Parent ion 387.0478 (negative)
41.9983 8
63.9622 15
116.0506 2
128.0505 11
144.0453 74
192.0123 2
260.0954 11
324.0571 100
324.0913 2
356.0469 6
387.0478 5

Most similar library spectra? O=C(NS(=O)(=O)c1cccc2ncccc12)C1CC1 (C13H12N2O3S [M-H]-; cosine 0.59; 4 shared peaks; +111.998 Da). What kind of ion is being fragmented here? [M-H]-. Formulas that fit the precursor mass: C18H16N2O4S2 (-0.2 ppm), C14H13FN2O10 (-0.9 ppm), C17H12N2O9 (+2.1 ppm), C12H14Cl2N8O3 (-3.9 ppm), C16H21O5PS2 (-4.4 ppm); 113 CHNOPSFCl formulas within 5 ppm. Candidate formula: C18H16N2O4S2. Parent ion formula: C18H15N2O4S2-. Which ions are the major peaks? 324.0571 C17H12N2O3S-; 128.0505 C9H6N-; 63.9622 O2S-; 41.9983 CNO-. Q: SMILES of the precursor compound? n1cccc2c(S(=O)(=O)NC(=O)c3cccc(C[S+](C)[O-])c3)cccc12. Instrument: Orbitrap ID-X, MSn scans merged into one pseudo-MS2. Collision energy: NCE 20/30/40/60 merged.
